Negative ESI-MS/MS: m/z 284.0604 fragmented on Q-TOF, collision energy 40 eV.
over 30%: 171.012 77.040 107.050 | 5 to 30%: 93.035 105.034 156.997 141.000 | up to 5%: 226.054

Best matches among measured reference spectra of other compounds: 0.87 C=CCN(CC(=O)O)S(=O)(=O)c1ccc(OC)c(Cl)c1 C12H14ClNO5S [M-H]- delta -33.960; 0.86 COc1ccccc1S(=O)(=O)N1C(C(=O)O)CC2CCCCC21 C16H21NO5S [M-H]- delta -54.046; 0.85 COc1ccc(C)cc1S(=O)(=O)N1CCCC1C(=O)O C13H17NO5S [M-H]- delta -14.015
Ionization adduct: [M-H]-
Possible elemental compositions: C12H15NO5S (+2.0 ppm), C10H17F2NO2S2 (+2.8 ppm), C8H6F3N9 (-7.5 ppm); 35 CHNOPSFCl formulas within 10 ppm
Formula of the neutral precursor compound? C12H15NO5S
Peak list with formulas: 226.054 C10H12NO3S-; 171.012 C7H7O3S-; 156.997 C6H5O3S-; 141.000 C6H5O2S-; 107.050 C7H7O-; 105.034 C7H5O-; 93.035 C6H5O-; 77.040 C6H5-
Structure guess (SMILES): C=CCN(CC(=O)O)S(=O)(=O)c1ccccc1OC
Identify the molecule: 2-[N-(prop-2-en-1-yl)-2-methoxybenzenesulfonamido]acetic acid
